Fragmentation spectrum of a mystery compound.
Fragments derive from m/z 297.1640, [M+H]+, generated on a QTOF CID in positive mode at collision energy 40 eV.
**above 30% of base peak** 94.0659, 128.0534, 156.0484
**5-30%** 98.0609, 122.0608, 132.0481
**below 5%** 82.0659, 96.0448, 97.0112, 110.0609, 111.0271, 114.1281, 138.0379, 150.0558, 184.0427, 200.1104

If [M+H]+ is correct, the neutral compound is 297.1640 - 1.0073 = 296.1567 Da.
The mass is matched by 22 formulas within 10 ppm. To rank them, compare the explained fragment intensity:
C15H24N2O2S +3.0 ppm, 100%
C8H21FN8OS +8.2 ppm, 92%
C10H22F2N6S -9.3 ppm, 84%
C10H25ClN6S +5.8 ppm, 71%
Final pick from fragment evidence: C15H24N2O2S, at +3.0 ppm, RDBE 5.
Taking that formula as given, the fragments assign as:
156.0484 C7H10NOS+, loss of C8H15NO
132.0481 C5H10NOS+, loss of C10H15NO
128.0534 C6H10NS+, loss of C9H15NO2
122.0608 C7H8NO+, loss of C8H17NOS
110.0609 C6H8NO+, loss of C9H17NOS
98.0609 C5H8NO+, loss of C10H17NOS
94.0659 C6H8N+, loss of C9H17NO2S
82.0659 C5H8N+, loss of C10H17NO2S
Likely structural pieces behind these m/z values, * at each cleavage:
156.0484 *C1CSC2(C)CCC(=O)N12
132.0481 *SC1(C)CCC(=O)N1*
122.0608 *CN(C(*)=O)C1CCCC1
110.0609 *C(=O)N(*)C1CCCC1
Everything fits N-cyclopentyl-N-ethyl-7a-methyl-5-oxo-hexahydropyrrolo[2,1-b][1,3]thiazole-3-carboxamide, C15H24N2O2S, SMILES CCN(C(=O)C1CSC2(C)CCC(=O)N12)C1CCCC1.
